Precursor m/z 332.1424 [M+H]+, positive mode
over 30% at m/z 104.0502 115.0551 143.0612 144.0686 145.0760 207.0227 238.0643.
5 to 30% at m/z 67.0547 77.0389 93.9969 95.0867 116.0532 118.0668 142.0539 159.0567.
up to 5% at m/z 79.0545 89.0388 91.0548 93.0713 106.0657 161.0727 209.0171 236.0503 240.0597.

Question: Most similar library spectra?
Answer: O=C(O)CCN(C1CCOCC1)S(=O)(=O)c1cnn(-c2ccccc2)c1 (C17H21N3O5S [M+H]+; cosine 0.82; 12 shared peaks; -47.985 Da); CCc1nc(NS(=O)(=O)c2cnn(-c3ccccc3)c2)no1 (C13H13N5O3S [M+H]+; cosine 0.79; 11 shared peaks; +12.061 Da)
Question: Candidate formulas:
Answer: C17H21N3O2S (-1.0 ppm), C10H21N9S2 (-3.1 ppm), C17H18FN3O3 (+5.7 ppm); 54 CHNOPSFCl formulas within 10 ppm
Question: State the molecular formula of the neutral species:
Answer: C17H21N3O2S
Question: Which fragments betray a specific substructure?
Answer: 77.0389 = phenyl
Question: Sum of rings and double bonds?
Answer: 9
Question: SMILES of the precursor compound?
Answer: c1ccccc1-n1cc(S(=O)(=O)N(C)C(C2CC2)C2CC2)cn1
Question: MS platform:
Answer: Bruker timsTOF Pro 2
Question: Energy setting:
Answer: 40 eV
Question: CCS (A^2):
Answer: 181.3
